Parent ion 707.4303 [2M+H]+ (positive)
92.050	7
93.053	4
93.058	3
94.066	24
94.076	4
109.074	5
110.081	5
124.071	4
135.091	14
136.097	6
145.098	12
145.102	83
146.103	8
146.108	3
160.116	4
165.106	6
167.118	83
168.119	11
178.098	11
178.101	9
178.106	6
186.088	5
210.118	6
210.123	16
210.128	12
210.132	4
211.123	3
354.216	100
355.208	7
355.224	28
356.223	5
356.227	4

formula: C21H27N3O2
fragments: 354.216 C21H28N3O2+, 210.123 C10H16N3O2+, 178.098 C9H12N3O+, 167.118 C9H15N2O+, 145.102 C11H13+, 145.098 C6H13N2O2+, 135.091 C8H11N2+, 94.066 C6H8N+
smiles: COCCN(Cc1cccnc1)C(=O)NC1CCCc2ccc(C)cc21
instrument: Bruker timsTOF Pro 2
collision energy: 60 eV
ccs: 265.8
